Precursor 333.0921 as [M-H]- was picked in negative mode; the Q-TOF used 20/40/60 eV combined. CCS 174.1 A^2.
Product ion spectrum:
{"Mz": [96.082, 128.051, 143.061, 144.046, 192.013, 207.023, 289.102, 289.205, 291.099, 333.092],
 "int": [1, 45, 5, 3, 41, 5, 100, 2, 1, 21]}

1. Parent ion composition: C16H17N2O4S-
2. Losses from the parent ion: CO2 (carbon dioxide) to 289.102
3. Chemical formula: C16H18N2O4S
4. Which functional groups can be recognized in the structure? carboxylic acid; sulfonamide; benzene ring; pyridine; pyrrolidine
5. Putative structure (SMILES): CCC1(C(=O)O)CCN(S(=O)(=O)c2cccc3ncccc23)C1
6. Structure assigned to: 3-ethyl-1-(quinoline-5-sulfonyl)pyrrolidine-3-carboxylic acid
